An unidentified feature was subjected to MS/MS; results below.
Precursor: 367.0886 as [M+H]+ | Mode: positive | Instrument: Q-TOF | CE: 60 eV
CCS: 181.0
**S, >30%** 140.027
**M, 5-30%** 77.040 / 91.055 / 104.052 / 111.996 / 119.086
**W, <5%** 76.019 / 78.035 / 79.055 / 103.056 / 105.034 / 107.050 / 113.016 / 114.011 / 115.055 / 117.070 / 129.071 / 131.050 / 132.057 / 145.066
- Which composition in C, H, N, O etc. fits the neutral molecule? C17H19ClN2O3S
- What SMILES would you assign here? CC(NS(=O)(=O)c1cccc2c1OC(C)(C)C2)c1ccc(Cl)cn1
